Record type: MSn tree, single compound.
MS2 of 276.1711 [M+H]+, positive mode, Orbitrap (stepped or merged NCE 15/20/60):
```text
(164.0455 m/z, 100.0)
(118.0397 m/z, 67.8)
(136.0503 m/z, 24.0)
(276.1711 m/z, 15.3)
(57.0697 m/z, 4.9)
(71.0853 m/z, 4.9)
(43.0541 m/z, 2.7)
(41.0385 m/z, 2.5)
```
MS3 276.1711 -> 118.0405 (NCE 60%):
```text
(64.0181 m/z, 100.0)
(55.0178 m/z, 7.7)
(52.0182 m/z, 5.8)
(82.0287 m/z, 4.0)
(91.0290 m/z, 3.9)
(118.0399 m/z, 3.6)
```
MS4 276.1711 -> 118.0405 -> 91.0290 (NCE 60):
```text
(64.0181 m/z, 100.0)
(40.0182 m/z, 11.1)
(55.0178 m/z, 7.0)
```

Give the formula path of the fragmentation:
C15H22N3O2+ -(C9H18O2)-> C6H4N3+ -(CHN)-> C5H3N2+
Question: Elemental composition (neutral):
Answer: C15H21N3O2
Question: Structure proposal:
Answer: CCCCC(CC)COC(=O)c1ncnc2[nH]ccc12
